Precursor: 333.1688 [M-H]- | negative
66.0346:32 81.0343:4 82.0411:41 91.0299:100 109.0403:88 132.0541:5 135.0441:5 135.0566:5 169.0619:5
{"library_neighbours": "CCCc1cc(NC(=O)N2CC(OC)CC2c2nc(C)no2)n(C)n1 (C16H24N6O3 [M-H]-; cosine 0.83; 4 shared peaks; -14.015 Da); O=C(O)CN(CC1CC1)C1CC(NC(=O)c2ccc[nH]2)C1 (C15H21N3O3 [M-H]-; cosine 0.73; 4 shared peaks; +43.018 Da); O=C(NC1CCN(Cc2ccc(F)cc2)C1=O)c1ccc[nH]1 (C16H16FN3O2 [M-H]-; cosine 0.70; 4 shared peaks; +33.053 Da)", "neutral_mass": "334.1753", "formula": "C15H22N6O3", "precursor_ion": "C15H21N6O3-", "fragments": "135.0566 C7H7N2O-, 109.0403 C5H5N2O-, 91.0299 C5H3N2-, 82.0411 C3H4N3-, 81.0343 C5H5O-, 66.0346 C4H4N-", "smiles": "COC1CC(c2nc(C)no2)N(C(=O)Nc2ccnn2C(C)C)C1", "instrument": "Bruker timsTOF Pro 2", "collision_energy": "60 eV", "ccs": "182.3"}
